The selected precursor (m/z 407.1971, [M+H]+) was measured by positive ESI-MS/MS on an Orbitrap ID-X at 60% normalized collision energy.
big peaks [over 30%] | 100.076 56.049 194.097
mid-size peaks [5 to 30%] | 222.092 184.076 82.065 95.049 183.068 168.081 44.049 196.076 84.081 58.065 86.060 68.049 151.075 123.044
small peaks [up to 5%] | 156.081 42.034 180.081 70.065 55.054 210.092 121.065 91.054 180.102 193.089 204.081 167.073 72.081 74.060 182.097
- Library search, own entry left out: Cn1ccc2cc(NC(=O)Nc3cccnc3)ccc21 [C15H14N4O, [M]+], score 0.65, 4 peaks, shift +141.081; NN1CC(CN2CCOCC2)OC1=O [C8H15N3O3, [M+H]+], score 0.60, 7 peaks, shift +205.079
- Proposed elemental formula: C24H26N2O4
- Assigned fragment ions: 222.092 C15H12NO+, 194.097 C14H12N+, 184.076 C12H10NO+, 100.076 C5H10NO+, 56.049 C3H6N+
- Neutral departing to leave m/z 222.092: C9H15NO3
- Classification: Indoles and derivatives / Carbazoles
- Structural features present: alcohol; methoxy; secondary amine; benzene ring; indole
- Tentative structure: COc1ccccc1OCCNCC(O)COc1cccc2[nH]c3ccccc3c12
- State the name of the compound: carvedilol
